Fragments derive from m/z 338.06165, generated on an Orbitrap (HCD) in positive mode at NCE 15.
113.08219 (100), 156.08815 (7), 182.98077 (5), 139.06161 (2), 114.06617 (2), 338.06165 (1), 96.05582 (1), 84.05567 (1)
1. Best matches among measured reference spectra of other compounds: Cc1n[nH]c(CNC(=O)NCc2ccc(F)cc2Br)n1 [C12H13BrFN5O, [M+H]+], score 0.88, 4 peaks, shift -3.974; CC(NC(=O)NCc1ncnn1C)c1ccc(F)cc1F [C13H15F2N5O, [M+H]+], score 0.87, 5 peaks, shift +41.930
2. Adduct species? [M+H]+
3. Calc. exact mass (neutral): 337.0538
4. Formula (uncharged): C13H16BrN5O
5. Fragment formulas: 182.98077 C8H8Br+; 156.08815 C5H10N5O+; 113.08219 C4H9N4+
6. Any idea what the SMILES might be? Cc1nc(CNC(=O)NC(C)c2ccc(Br)cc2)n[nH]1
